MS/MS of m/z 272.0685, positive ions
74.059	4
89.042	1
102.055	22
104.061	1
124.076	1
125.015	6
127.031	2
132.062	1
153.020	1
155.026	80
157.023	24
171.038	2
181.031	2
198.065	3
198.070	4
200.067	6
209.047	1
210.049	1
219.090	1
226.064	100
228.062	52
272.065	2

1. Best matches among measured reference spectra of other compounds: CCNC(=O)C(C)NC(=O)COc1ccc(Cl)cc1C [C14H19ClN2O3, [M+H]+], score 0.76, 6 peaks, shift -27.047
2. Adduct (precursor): [M+H]+
3. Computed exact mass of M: 271.0611
4. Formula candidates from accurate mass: C12H14ClNO4 (+0.3 ppm), C10H16ClF2NOS (+1.1 ppm), C13H9N3O4 (+7.1 ppm), C11H11F2N3OS (+7.9 ppm); 31 CHNOPSFCl formulas within 10 ppm
5. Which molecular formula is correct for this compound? C12H14ClNO4
6. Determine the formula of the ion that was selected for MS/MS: C12H15ClNO4+
7. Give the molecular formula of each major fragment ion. 226.064 C11H13ClNO2+; 155.026 C8H8ClO+; 125.015 C7H6Cl+; 102.055 C4H8NO2+; 74.059 C3H8NO+
8. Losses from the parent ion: CH2O2 (formic acid (or H2O + CO)) to 226.064
9. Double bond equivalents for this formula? 6
10. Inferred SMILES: Cc1c(Cl)cccc1OCC(=O)NC(C)C(=O)O
11. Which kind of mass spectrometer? Bruker timsTOF Pro 2
12. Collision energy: 20 eV
13. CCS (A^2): 163.0
